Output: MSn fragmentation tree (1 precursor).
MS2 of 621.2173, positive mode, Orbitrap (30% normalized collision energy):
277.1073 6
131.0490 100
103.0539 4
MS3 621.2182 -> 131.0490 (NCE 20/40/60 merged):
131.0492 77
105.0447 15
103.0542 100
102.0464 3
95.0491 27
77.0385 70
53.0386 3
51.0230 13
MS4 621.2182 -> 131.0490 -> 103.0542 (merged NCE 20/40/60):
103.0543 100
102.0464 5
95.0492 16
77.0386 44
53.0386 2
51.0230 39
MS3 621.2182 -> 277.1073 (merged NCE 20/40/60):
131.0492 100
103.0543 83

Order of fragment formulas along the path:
C30H37O14+ -(C21H30O13)-> C9H7O+ -(CO)-> C8H7+
C30H37O14+ -(C15H20O9)-> C15H17O5+
How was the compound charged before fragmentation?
[M+H]+
Empirical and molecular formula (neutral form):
C30H36O14
Candidate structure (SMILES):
CC1=CC(=O)C2(OC3OC(C)C(O)C(OC(=O)C=Cc4ccccc4)C3O)C=COC(OC3OC(CO)C(O)C(O)C3O)C12
